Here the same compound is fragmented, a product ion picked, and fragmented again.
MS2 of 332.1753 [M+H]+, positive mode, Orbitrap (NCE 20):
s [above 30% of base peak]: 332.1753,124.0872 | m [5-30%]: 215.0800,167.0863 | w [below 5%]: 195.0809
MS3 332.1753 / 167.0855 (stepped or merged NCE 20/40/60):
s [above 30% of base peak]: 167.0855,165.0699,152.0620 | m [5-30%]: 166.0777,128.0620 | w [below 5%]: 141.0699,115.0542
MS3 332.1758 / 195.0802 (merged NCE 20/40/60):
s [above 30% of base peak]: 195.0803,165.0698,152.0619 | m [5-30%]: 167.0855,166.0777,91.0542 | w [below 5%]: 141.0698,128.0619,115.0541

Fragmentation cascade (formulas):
C21H22N3O+, minus C8H11N3O gives C13H11+
Composition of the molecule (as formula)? C21H21N3O. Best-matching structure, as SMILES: Cc1cc(C)nc(NC(=O)CC(c2ccccc2)c2ccccc2)n1.
